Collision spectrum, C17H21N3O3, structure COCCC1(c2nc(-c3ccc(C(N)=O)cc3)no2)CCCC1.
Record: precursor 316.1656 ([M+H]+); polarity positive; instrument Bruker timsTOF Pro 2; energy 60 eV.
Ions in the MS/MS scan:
strong (>30%): 95.0860 [C7H11+] 103.0182 [C7H3O+]
medium (5-30%): 67.0547 [C5H7+] 75.0235 [C6H3+] 77.0391 [C6H5+] 79.0548 [C6H7+] 91.0547 [C7H7+] 92.0501 [C6H6N+] 93.0702 [C7H9+] 120.0441 [C7H6NO+] 174.0666 [C9H8N3O+]
weak (<5%): 131.0608 [C8H7N2+]
Collision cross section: 176.6
